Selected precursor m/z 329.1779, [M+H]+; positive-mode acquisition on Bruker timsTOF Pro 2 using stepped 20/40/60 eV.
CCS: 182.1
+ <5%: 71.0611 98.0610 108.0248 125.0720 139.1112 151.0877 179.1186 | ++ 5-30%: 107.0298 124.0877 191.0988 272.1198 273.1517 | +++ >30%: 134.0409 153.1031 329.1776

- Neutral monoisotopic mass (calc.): 328.1699
- Parent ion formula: C18H22FN4O+
- Major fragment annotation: 153.1031 C8H13N2O+; 134.0409 C8H5FN+; 107.0298 C7H4F+
- What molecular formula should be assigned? C18H21FN4O
- Identify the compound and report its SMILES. CCc1nnc(C2CCCN(Cc3ccc(F)c(C#N)c3)C2C)o1
